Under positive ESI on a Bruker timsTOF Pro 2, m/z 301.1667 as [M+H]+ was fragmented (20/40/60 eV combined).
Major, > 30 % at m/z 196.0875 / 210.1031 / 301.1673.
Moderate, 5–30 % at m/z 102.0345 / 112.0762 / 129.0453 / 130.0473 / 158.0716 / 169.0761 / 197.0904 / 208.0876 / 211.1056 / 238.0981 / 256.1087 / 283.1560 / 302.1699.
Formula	C16H20N4O2
Groups	amide, alcohol, aniline nitrogen, benzene ring, pyrrolidine, pyrimidine
Smiles	CN(C)C(=O)CC1CN(c2ncc3ccccc3n2)CC1O
